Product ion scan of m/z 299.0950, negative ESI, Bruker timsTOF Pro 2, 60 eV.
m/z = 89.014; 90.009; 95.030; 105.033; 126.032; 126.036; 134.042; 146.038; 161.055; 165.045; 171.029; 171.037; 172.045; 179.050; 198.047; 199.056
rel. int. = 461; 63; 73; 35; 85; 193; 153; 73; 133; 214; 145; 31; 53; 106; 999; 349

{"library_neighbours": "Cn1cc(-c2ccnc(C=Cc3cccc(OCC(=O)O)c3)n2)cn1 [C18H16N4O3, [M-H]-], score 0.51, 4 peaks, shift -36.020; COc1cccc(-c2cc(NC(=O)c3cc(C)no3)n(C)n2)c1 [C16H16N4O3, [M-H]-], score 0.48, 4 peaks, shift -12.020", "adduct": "[M-H]-", "neutral_mass": "300.1023", "formula": "C15H13FN4O2", "fragments": "172.045 C10H5FN2-; 161.055 C9H6FN2-; 95.030 C6H4F-", "smiles": "Cc1nn(C)cc1-c1nn(-c2ccc(F)cc2)cc1C(=O)O", "name": "1-(4-fluorophenyl)-1',3'-dimethyl-1H,1'H-[3,4'-bipyrazole]-4-carboxylic acid"}
